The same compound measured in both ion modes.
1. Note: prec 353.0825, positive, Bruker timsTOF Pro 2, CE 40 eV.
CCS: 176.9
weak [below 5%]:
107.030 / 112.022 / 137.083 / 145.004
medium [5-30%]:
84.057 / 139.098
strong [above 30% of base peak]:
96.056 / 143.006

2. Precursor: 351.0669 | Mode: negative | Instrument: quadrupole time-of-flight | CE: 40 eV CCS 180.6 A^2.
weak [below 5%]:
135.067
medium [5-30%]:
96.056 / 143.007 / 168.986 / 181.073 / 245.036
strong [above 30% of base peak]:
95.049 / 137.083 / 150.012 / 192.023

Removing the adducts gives 352.0752 from 353.0825 as [M+H]+, 352.0742 from 351.0669 as [M-H]-.
FORMULA	C15H14ClFN4O3
FRAGMENTS	from the [M+H]+ precursor, 143.006 C7H5ClF+, 84.057 C3H6N3+
SMILES	Cc1nnc2n1CC(C(=O)O)N(C(=O)Cc1c(F)cccc1Cl)C2
